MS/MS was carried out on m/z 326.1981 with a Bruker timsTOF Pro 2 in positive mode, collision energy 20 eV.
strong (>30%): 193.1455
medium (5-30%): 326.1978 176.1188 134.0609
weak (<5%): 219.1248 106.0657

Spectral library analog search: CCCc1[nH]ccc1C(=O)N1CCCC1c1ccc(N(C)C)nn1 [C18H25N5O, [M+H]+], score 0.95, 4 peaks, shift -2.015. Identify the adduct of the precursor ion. [M+H]+. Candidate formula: C18H23N5O. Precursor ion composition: C18H24N5O+. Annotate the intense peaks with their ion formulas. 219.1248 C11H15N4O+; 193.1455 C10H17N4+; 176.1188 C10H14N3+; 134.0609 C8H8NO+. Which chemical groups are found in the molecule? amide, pyrrolidine. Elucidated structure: CN(C)c1ccc(C2CCCN2C(=O)c2cc[nH]c2C2CC2)nn1. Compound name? 6-[1-(2-cyclopropyl-1H-pyrrole-3-carbonyl)pyrrolidin-2-yl]-N,N-dimethylpyridazin-3-amine.
